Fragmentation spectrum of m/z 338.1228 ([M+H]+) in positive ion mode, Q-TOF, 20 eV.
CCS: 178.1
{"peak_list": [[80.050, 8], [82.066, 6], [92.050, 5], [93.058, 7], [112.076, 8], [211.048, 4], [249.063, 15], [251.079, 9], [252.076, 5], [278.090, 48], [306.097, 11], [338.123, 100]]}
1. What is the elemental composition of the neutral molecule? C15H14F3N5O
2. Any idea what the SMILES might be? COC1CN(c2ccc(C#N)c(C(F)(F)F)c2)CC1c1c[nH]nn1
